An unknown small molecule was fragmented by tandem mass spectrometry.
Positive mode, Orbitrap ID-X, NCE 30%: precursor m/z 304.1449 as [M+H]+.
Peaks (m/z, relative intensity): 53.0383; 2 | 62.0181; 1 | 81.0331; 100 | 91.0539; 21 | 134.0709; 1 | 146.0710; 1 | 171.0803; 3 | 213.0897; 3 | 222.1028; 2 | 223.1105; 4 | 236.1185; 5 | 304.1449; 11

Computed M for [M+H]+: 304.1449 - 1.0073 = 303.1376
Filtering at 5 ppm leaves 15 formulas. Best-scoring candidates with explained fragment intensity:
C19H17N3O +1.5 ppm, 99%
C16H18FN3O2 -2.2 ppm, 94%
C9H15F2N9O +2.8 ppm, 99%
C11H21N5O3S +3.7 ppm, 99%
C17H22NO2P -3.9 ppm, 92%
Result: C19H17N3O (+1.5 ppm, RDBE 13). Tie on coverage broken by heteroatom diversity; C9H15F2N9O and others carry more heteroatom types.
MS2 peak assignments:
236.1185 C15H14N3+, loss of C4H4O
213.0897 C12H11N3O+, loss of C7H7
91.0539 C7H7+, loss of C12H11N3O; benzyl/tropylium
81.0331 C5H5O+, loss of C14H13N3
Final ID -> c1ccc(Cn2c(NCc3ccco3)nc3ccccc32)cc1 | C19H17N3O
Classification: Organoheterocyclic compounds / Benzimidazoles
